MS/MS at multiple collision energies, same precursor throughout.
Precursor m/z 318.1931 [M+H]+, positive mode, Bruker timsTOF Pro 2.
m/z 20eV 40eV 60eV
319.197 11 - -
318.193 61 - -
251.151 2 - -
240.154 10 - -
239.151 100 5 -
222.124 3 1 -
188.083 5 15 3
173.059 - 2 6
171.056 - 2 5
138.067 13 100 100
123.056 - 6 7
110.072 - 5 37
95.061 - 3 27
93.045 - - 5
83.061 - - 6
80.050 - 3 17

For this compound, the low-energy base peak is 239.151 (C11H19N4O2+) and the high-energy base peak is 138.067 (C6H8N3O+).
1. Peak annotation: 239.151 C11H19N4O2+; 188.083 C10H10N3O+; 138.067 C6H8N3O+; 110.072 C5H8N3+; 95.061 C5H7N2+; 80.050 C5H6N+
2. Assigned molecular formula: C16H23N5O2
3. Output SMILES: N1(Cc2cn(C)nc2C(=O)NCc2ccc[nH]2)CCC(OC)C1
